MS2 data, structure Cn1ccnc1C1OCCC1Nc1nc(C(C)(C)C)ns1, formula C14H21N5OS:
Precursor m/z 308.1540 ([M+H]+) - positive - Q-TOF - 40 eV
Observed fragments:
83.061; 14 (C4H7N2+) / 109.040; 27 (C5H5N2O+) / 121.076; 10 (C7H9N2+) / 123.092; 14 (C7H11N2+) / 151.087; 100 (C8H11N2O+) / 175.098; 37 / 207.070; 9
